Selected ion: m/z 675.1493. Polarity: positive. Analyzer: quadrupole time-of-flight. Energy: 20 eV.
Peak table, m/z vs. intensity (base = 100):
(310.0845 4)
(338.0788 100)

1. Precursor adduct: [2M+H]+
2. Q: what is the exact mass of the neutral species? 337.0708
3. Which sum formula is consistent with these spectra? C12H14F3N3O3S
4. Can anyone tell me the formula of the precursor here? C24H29F6N6O6S2+
